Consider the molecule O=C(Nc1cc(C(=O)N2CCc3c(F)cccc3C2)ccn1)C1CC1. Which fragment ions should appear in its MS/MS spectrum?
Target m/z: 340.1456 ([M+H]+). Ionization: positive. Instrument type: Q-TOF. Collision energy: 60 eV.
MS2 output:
68.0498 (30, C4H6N+), 69.0344 (39, C4H5O+), 78.0342 (379, C5H4N+), 93.0454 (51), 94.0532 (197), 95.0608 (999, C5H7N2+), 106.0293 (72, C6H4NO+), 109.0453 (29, C7H6F+), 115.0545 (63, C9H7+), 121.0399 (97, C6H5N2O+), 123.0561 (286), 133.0446 (78, C9H6F+), 135.0596 (306, C9H8F+), 138.0667 (89), 148.0567 (30, C9H7FN+), 150.0696 (421), 160.0561 (230, C10H7FN+), 178.0666 (183, C10H9FNO+), 185.0638 (21), 272.1204 (75, C15H15FN3O+)
